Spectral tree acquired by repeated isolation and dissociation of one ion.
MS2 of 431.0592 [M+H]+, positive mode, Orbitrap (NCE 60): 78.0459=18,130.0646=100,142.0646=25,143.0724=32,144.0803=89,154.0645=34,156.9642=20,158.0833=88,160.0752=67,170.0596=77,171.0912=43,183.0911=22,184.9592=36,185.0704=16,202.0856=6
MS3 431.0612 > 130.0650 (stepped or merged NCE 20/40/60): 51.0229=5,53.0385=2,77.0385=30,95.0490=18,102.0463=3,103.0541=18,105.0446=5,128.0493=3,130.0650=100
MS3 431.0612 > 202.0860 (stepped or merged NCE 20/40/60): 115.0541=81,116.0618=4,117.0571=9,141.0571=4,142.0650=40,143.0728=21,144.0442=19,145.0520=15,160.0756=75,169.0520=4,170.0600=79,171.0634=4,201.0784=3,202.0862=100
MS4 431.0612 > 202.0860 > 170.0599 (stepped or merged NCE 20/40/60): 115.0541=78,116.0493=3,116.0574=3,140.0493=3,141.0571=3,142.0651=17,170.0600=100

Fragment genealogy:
C20H20BrN2O4+ -(C11H12BrNO4)-> C9H8N+
C20H20BrN2O4+ -(C8H8BrNO2)-> C12H12NO2+ -(CH4O)-> C11H8NO+
Determine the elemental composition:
C20H19BrN2O4
Give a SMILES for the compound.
COC(=O)C(Cc1c[nH]c2ccccc12)NC(=O)COc1ccc(Br)cc1
